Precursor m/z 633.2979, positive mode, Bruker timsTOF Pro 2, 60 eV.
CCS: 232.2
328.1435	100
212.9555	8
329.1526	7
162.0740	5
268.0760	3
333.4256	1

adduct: [2M+Na]+
formula: C16H20FN3O2
fragments: 328.1435 C16H20FN3NaO2+
